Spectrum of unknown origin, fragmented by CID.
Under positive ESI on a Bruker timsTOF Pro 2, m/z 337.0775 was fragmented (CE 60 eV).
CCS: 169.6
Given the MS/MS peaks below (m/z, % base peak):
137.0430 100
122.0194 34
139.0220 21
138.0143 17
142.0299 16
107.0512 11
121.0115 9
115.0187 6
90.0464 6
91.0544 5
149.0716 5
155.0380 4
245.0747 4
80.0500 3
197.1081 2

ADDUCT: [M+H]+
FORMULA: C16H17ClN2O2S
SMILES: CC(=O)Nc1cc(NCc2ccc(S(C)=O)cc2)ccc1Cl
NAME: N-(2-chloro-5-{[(4-methanesulfinylphenyl)methyl]amino}phenyl)acetamide
